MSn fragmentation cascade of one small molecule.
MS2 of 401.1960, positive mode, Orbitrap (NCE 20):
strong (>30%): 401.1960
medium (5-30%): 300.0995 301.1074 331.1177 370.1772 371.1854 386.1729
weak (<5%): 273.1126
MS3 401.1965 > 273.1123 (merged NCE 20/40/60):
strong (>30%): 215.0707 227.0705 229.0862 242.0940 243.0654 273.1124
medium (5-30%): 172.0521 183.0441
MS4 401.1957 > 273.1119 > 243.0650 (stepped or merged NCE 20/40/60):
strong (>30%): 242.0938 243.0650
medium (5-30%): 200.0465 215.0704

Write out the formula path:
C23H29O6+ -(C7H12O2)-> C16H17O4+ -(C2H6)-> C14H11O4+
ADDUCT	[M+H]+
FORMULA	C23H28O6
CLASS	Phenylpropanoids and polyketides > Tannins > Hydrolyzable tannins
SMILES	COc1cc2c(c(OC)c1OC)-c1c(cc3c(c1OC)OCO3)CC(C)C(C)C2
NAME	Schisandrin B
